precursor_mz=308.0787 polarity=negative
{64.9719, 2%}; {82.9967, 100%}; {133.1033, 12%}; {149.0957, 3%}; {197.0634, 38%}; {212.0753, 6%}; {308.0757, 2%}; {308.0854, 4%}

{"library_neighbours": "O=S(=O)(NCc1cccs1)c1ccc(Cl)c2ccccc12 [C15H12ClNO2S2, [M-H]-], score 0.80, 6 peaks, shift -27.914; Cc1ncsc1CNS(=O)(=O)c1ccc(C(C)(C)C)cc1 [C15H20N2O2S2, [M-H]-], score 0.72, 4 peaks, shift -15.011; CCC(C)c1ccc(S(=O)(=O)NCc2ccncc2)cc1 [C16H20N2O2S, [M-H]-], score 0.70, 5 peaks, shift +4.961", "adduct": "[M-H]-", "formula": "C15H19NO2S2", "smiles": "CC(C)(C)c1ccc(S(=O)(=O)NCc2cccs2)cc1", "name": "4-tert-butyl-N-[(thiophen-2-yl)methyl]benzene-1-sulfonamide", "instrument": "Bruker timsTOF Pro 2", "collision_energy": "40 eV", "ccs": "177.6"}
